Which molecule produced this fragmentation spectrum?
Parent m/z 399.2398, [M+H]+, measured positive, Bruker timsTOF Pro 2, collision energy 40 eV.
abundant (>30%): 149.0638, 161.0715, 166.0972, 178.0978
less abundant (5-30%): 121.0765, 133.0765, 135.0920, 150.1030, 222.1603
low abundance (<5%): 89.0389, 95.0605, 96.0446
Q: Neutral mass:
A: 398.2318
Q: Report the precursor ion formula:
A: C22H31N4O3+
Q: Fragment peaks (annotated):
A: 178.0978 C9H12N3O+; 166.0972 C8H12N3O+; 161.0715 C9H9N2O+; 133.0765 C8H9N2+; 121.0765 C7H9N2+
Q: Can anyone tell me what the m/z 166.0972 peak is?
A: C8H12N3O+
Q: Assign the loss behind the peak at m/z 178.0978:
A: C13H19NO2
Q: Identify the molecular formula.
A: C22H30N4O3
Q: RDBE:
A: 10
Q: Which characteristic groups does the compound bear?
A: amide, lactam, methoxy, benzene ring, pyrazole
Q: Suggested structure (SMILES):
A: COCc1ccc(C(=O)NCC2CC(=O)N(C(C)(C)C)C2c2cnn(C)c2)cc1
